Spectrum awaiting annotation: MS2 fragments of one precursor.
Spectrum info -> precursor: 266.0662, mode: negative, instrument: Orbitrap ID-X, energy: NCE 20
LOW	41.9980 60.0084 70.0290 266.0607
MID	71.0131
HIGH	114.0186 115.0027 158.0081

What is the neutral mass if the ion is [M-H]-? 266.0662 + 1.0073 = 267.0735 Da.
Of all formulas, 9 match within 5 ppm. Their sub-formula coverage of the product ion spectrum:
C7H14ClN5O4 +0.2 ppm, 100%
C11H8F3N5 +1.1 ppm, 36%
C10H15F2NO3S -2.2 ppm, 100%
C12H13NO6 -3.0 ppm, 100%
C8H9F4N5O -3.2 ppm, 38%
Fragment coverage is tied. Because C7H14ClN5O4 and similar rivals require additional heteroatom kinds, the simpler C12H13NO6 is chosen (-3.0 ppm; RDBE 7).
How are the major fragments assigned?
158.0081 C5H4NO5-, loss of C7H8O
115.0027 C4H3O4-, loss of C8H9NO2
114.0186 C4H4NO3-, loss of C8H8O3
71.0131 C3H3O2-, loss of C9H9NO4
41.9980 CNO-, loss of C11H12O5; cyanate
Fragment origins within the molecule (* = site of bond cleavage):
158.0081 *C(=O)NC(CC(=O)O)C(=O)O
115.0027 *C(CC(=O)O)C(=O)O
The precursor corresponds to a C12H13NO6 species with structure C(=O)(NC(CC(=O)O)C(=O)O)OCc1ccccc1.
To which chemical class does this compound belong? Carboxylic acids and derivatives / Amino acids, peptides, and analogues
